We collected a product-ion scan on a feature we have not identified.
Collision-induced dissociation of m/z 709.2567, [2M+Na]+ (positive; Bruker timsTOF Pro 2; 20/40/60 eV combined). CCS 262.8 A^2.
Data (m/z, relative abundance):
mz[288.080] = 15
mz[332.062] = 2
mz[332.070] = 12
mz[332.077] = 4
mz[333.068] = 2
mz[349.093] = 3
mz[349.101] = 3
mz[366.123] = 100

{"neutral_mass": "343.1332", "fragments": "366.123 C18H18FN3NaO3+, 332.070 C18H12FNNaO3+, 288.080 C17H12FNNaO+", "formula": "C18H18FN3O3", "smiles": "O=C(N)C(NC(=O)c1ccc(-c2ccc(C)c(C)c2)cc1F)C(N)=O"}
